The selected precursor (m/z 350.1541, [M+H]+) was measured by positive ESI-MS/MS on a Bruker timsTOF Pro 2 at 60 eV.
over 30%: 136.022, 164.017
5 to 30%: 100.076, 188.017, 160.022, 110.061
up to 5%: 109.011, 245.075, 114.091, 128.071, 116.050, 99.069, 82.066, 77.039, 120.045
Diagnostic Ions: 100.076 = methylene-morpholinium
Formula: C17H23N3O3S
Smiles: N(C)(CCN1CCOCC1)C(=O)CC1Sc2ccccc2NC1=O
Name: N-methyl-N-[2-(morpholin-4-yl)ethyl]-2-(3-oxo-3,4-dihydro-2H-1,4-benzothiazin-2-yl)acetamide
